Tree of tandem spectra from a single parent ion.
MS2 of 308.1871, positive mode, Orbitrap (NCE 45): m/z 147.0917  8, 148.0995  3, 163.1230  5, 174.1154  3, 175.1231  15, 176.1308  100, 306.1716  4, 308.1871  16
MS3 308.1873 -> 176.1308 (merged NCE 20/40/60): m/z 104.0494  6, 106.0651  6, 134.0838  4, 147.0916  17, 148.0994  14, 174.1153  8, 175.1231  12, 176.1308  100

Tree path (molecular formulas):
C18H22N5+ -(C7H6N3)-> C11H16N2+
- Give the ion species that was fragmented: [M+H]+
- Give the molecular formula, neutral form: C18H21N5
- Candidate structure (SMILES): Cc1cc(CNc2ccc(C)c(C#N)n2)cc(N2CCCC2)n1
